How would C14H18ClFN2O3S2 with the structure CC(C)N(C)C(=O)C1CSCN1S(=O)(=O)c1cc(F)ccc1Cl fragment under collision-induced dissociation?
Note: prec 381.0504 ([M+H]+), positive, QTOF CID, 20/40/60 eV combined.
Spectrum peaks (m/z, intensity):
86.006   62 | 88.022   35 | 128.991   100 | 192.953   46 | 279.967   51 | 339.004   64 | 381.051   67
Collision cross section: 174.9
